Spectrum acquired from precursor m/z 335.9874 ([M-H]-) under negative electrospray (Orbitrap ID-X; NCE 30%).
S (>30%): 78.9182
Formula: C14H12BrNO4
Diagnostic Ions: 78.9182 = bromide
Groups: carboxylic acid, amide, benzene ring, furan, aryl bromide
Smiles: C(Cc1ccco1)C(=O)Nc1cc(Br)cc(C(=O)O)c1
